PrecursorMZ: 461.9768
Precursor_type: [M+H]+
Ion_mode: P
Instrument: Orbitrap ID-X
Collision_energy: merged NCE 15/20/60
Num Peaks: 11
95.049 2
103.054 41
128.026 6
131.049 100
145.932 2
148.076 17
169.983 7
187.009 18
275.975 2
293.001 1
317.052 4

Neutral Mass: 460.9690
Formula: C18H15Cl4N3OS
Class: Cinnamic acids and derivatives / Cinnamic acid amides
Smiles: O=C(C=Cc1ccccc1)NC(NC(=S)Nc1ccc(Cl)cc1)C(Cl)(Cl)Cl
